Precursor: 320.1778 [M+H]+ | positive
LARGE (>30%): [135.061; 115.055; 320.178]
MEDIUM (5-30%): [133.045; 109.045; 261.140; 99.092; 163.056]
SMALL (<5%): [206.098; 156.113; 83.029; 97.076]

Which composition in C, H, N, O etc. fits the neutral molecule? C17H22FN3O2. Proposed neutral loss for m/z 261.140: C2H5NO. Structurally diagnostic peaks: 109.045 = fluorobenzyl. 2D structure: CNC(=O)CN1CCN(C(=O)C2(c3ccc(F)cc3)CC2)CC1. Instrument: Bruker timsTOF Pro 2. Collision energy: 20/40/60 eV combined. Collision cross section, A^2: 178.3.
